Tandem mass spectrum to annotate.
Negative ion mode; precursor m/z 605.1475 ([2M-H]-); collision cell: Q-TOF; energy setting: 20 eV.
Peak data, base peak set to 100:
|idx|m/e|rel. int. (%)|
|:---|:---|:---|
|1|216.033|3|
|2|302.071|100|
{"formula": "C12H17NO6S", "smiles": "COc1ccc(S(=O)(=O)NCC(C)C(=O)O)c(OC)c1"}
